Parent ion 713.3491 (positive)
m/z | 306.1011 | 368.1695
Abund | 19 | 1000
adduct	[2M+Na]+
formula	C17H23N5O3
rdbe	9
instrument	Bruker timsTOF Pro 2
collision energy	40 eV
ccs	267.9
